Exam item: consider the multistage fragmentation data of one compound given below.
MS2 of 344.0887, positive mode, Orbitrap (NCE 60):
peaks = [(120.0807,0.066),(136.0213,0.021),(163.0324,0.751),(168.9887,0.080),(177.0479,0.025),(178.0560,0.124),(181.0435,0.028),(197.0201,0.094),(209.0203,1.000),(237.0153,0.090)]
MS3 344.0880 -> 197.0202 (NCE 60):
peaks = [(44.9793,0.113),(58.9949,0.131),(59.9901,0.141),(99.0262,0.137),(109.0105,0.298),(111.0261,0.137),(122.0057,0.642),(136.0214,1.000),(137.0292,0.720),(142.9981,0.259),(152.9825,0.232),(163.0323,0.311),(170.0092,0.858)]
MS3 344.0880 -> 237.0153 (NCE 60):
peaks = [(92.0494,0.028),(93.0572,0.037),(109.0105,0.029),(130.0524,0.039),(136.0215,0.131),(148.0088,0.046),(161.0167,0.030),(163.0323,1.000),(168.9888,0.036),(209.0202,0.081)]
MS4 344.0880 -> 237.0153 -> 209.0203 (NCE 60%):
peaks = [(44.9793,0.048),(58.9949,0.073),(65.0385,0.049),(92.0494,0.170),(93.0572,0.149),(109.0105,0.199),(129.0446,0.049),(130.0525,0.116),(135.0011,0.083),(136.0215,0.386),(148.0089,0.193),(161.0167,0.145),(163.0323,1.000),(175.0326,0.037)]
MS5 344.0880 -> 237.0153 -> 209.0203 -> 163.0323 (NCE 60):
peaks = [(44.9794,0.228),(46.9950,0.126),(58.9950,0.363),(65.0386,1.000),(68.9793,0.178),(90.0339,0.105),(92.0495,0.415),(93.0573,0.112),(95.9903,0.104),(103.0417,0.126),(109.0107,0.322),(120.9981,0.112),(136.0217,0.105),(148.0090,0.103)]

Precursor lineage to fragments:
C17H18N3OS2+ -(C9H9NO)-> C8H9N2S2+
C17H18N3OS2+ -(C7H9N)-> C10H9N2OS2+ -(CO)-> C9H9N2S2+ -(CH2S)-> C8H7N2S+
The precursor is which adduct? [M+H]+. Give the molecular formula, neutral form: C17H17N3OS2. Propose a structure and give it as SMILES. Cc1ccccc1NC(=O)CSc1ncnc2sc(C)c(C)c12.
